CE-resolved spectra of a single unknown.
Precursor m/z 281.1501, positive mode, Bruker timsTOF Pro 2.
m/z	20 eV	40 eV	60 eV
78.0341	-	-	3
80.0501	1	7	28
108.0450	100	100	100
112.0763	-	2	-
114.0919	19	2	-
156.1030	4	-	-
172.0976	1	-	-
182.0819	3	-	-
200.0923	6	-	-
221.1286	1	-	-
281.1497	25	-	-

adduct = [M+H]+
fragments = 114.0919 C6H12NO+, 108.0450 C6H6NO+, 80.0501 C5H6N+
formula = C14H20N2O4
smiles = Cn1cccc1C(=O)N(CCC(=O)O)CC1CCCO1
